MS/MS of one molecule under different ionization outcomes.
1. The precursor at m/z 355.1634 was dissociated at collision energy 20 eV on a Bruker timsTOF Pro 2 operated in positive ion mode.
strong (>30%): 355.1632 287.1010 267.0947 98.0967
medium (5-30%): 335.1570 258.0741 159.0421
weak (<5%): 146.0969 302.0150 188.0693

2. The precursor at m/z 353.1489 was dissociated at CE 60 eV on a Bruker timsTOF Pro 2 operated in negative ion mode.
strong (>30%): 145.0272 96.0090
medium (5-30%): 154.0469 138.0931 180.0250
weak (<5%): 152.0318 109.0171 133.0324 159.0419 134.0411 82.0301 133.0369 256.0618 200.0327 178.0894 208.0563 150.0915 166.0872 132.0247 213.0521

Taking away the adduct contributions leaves 354.1561 from 355.1634 as [M+H]+; 354.1562 from 353.1489 as [M-H]-.
{"formula": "C18H21F3N2O2", "fragments": "from the [M-H]- precursor, 154.0469 C8H6F2N-, 152.0318 C8H4F2N-, 145.0272 C7H4F3-, 109.0171 C5H3NO2-, 96.0090 C4H2NO2-", "smiles": "O=C(NCc1ccc(C(F)(F)F)cc1)C1CC(=O)N(C2CCCC2)C1", "name": "1-cyclopentyl-5-oxo-N-{[4-(trifluoromethyl)phenyl]methyl}pyrrolidine-3-carboxamide"}
